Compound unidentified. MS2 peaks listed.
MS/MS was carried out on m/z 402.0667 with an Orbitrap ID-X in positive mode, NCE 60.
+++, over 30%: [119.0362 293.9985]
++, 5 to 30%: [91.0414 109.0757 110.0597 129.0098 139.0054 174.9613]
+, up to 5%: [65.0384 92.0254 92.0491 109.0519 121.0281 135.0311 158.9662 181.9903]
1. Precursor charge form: [M+H]+
2. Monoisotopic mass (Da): 401.0601
3. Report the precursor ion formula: C19H17ClN3O3S+
4. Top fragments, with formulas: 293.9985 C13H9ClNO3S+; 174.9613 C6H4ClO2S+; 158.9662 C6H4ClOS+; 109.0757 C6H9N2+; 91.0414 C6H5N+
5. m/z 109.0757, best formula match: C6H9N2+
6. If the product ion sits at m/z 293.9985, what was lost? C6H8N2
7. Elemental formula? C19H16ClN3O3S
8. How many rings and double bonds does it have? 13
9. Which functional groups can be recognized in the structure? amide, aniline nitrogen, sulfonamide, benzene ring, pyridine, aryl chloride
10. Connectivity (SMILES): O=C(NCc1ccccn1)c1ccc(NS(=O)(=O)c2cccc(Cl)c2)cc1
